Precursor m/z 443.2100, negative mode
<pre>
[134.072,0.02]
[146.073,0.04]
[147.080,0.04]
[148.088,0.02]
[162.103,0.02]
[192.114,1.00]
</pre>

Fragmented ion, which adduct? [M+HCOO]-. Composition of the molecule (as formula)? C22H27FN4O2. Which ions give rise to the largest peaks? 192.114 C10H14N3O-; 146.073 C8H8N3-. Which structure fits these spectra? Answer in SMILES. Cc1nc(N2CCOCC2)ccc1NC(=O)NC1(c2ccc(F)cc2)CCCC1. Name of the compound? 3-[1-(4-fluorophenyl)cyclopentyl]-1-[2-methyl-6-(morpholin-4-yl)pyridin-3-yl]urea. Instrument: Bruker timsTOF Pro 2. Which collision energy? 40 eV. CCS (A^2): 216.4.
